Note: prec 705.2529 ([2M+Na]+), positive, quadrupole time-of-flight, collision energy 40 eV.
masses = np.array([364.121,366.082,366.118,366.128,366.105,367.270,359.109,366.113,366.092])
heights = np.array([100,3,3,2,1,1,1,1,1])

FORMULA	C17H19N5OS
FRAGMENTS	364.121 C17H19N5NaOS+
